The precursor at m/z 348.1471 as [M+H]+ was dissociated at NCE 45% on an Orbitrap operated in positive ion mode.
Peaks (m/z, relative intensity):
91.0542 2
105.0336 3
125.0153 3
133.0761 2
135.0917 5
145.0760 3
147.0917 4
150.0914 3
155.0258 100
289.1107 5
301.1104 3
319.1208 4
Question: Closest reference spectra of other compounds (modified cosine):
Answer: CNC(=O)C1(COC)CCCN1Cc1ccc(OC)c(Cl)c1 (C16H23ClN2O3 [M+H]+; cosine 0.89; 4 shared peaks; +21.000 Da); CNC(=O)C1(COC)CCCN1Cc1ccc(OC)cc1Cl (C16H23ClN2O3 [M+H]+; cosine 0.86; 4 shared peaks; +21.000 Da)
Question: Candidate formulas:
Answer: C17H22N3O3P (-0.2 ppm), C18H22ClN3O2 (-0.7 ppm), C16H18FN5O3 (+1.3 ppm); 27 CHNOPSFCl formulas within 5 ppm
Question: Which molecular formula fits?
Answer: C18H22ClN3O2
Question: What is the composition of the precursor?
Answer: C18H23ClN3O2+
Question: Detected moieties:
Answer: methoxy, secondary amine, benzene ring, imidazole, aryl chloride
Question: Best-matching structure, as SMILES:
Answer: COc1cccc(Cn2cnc3c2CCNC32CCOCC2)c1Cl
